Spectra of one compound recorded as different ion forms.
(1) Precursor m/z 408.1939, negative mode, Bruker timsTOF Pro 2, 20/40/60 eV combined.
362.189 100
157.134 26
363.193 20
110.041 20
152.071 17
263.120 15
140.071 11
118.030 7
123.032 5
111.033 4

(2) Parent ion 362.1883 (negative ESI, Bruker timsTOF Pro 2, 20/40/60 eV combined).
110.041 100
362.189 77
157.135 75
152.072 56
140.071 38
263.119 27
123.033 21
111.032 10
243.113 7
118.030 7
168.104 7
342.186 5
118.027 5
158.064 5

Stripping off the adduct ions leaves 363.1957 from 408.1939 as [M+HCOO]-, 363.1956 from 362.1883 as [M-H]-.
1. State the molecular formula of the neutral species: C19H26FN3O3
2. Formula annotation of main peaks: from the [M-H]- precursor, 157.135 C8H17N2O-, 152.072 C8H10NO2-, 140.071 C7H10NO2-, 123.033 C6H5NO2-, 110.041 C6H5FN-
3. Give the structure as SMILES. CCN(CC(=O)NC(C)(C)C)C(=O)C1CC(=O)N(c2ccccc2F)C1
